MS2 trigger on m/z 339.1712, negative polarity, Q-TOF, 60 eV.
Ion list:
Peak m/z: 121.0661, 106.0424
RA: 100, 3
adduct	[M-H]-
neutral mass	340.1787
precursor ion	C20H23N2O3-
formula	C20H24N2O3
groups	carboxylic acid, tertiary amine, benzene ring, pyridine, piperidine
smiles	O=C(O)c1cccnc1CN1CCC(Oc2cc(C)ccc2C)CC1
